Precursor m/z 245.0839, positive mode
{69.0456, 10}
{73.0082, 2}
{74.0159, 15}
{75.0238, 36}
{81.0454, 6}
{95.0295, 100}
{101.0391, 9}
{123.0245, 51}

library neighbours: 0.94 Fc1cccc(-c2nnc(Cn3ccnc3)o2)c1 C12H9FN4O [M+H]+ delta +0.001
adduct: [M+H]+
neutral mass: 244.0760
candidate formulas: C9H18F2OS2 (-0.4 ppm), C12H9FN4O (+2.4 ppm), C11H13FO5 (+7.9 ppm), C8H15ClF2N2O2 (-9.8 ppm); 23 CHNOPSFCl formulas within 10 ppm
formula: C12H9FN4O
name: 2-(2-fluorophenyl)-5-[(1H-imidazol-1-yl)methyl]-1,3,4-oxadiazole
smiles: Fc1ccccc1-c1nnc(Cn2ccnc2)o1
instrument: Bruker timsTOF Pro 2
collision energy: 60 eV
ccs: 158.7
